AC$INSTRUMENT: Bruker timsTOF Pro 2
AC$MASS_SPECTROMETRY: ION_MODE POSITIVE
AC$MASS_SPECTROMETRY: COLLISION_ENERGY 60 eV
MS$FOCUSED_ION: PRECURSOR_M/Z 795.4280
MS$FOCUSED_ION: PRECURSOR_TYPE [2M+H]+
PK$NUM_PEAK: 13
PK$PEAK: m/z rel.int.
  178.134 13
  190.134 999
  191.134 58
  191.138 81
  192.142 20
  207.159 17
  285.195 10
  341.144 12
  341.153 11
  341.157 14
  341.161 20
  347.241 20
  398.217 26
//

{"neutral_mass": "397.2114", "fragments": "190.134 C11H16N3+", "formula": "C21H27N5O3", "groups": "amide, methoxy, tertiary amine, benzene ring, pyridine, piperazine", "smiles": "C1CN(C)CCN1c1ccc(CNC(=O)CNC(=O)c2cccc(OC)c2)cn1"}
